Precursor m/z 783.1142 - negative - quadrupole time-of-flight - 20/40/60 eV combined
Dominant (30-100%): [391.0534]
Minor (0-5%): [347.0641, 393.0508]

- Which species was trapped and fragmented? [2M-H]-
- what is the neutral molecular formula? C15H18ClFN2O5S
